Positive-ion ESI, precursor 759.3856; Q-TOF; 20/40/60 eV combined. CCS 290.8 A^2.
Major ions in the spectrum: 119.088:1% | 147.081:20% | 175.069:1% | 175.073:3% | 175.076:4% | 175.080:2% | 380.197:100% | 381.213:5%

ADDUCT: [2M+H]+
FORMULA: C22H25N3O3
FRAGMENTS: 380.197 C22H26N3O3+, 175.076 C11H11O2+, 147.081 C10H11O+
RDBE: 12
NAME: 1-(2-methoxyphenyl)-N-[1-(pyridine-4-carbonyl)piperidin-4-yl]cyclopropane-1-carboxamide
SMILES: N(C(=O)C1(c2ccccc2OC)CC1)C1CCN(C(=O)c2ccncc2)CC1
